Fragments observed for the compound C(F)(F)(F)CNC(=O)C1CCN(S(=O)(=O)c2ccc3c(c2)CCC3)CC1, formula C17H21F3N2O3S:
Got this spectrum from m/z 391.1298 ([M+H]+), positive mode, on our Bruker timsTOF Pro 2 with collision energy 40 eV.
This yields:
30-100%:
117.0701 [C9H9+] 181.0323 [C9H9O2S+]
5-30%:
82.0655 [C5H8N+] 91.0547 [C7H7+] 115.0545 [C9H7+] 145.0765 150.0532 [C6H7F3N+] 210.0592 264.1055 [C14H18NO2S+]
0-5%:
94.0653 [C6H8N+] 98.0600 [C5H8NO+] 135.0810 292.1032
